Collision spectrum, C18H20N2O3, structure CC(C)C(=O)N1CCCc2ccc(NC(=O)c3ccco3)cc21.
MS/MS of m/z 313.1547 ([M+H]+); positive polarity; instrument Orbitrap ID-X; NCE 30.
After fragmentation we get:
strong (>30%): 243.113
medium (5-30%): 313.155 245.129 175.087 295.145
weak (<5%): 150.091
